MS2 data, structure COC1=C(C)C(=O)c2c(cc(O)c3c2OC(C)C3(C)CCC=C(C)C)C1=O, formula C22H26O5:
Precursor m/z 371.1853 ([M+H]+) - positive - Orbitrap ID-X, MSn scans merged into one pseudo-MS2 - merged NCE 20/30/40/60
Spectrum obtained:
Major, > 30 %: [218.0576, 233.0810, 247.0601, 261.0757, 371.1854]
Moderate, 5–30 %: [69.0696, 91.0542, 115.0542, 116.0621, 147.0440, 189.0548, 190.0625, 217.0498, 232.0368, 287.0918, 315.1230]
